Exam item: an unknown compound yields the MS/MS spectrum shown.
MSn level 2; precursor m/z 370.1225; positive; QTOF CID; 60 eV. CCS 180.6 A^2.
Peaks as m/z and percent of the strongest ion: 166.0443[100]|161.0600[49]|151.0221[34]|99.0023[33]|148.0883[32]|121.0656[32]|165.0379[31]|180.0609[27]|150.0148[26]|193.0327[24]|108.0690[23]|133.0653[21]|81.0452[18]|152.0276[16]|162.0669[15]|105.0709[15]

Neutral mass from [M+H]+: 370.1225 - 1.0073 = 369.1152 Da.
Of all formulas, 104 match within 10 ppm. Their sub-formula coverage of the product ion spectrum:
C12H19N9OS2 -0.5 ppm, 100%
C19H19N3O3S +1.4 ppm, 100%
C14H14F3N7O2 -2.4 ppm, 100%
Although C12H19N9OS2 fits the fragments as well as C19H19N3O3S does, the formula is C19H19N3O3S (+1.4 ppm, RDBE 12).
So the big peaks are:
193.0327 C10H9O2S+, loss of C9H11N3O
180.0609 C8H10N3S+, loss of C11H10O3
166.0443 C7H8N3S+, loss of C12H12O3
165.0379 C9H9OS+, loss of C10H11N3O2
161.0600 C10H9O2+, loss of C9H11N3OS
150.0148 C6H4N3S+, loss of C13H16O3
148.0883 C8H10N3+, loss of C11H10O3S
So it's Cc1c(O)ccc2c(CSc3nnc(C4CC4)n3C3CC3)cc(=O)oc12, which fits C19H19N3O3S.
